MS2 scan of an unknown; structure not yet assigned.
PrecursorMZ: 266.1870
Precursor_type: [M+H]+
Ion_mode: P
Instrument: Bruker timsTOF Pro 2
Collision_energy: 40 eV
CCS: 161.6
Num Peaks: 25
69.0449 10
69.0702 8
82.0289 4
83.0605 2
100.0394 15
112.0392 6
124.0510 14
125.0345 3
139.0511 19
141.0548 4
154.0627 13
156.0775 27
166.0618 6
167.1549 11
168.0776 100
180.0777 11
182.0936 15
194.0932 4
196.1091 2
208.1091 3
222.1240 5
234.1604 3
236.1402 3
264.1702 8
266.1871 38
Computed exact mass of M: 265.1790. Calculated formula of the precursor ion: C14H24N3O2+. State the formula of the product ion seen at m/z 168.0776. C7H10N3O2+. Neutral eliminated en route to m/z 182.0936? C6H12. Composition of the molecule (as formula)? C14H23N3O2. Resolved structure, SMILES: CCC1CCCN(c2nc(OC)cc(OC)n2)CC1. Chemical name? 1-(4,6-dimethoxypyrimidin-2-yl)-4-ethylazepane.
